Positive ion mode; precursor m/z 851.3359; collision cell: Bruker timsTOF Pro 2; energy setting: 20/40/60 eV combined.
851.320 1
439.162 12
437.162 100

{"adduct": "[2M+Na]+", "neutral_mass": "414.1726", "formula": "C21H26N4O3S", "precursor_ion": "C42H52N8NaO6S2+"}
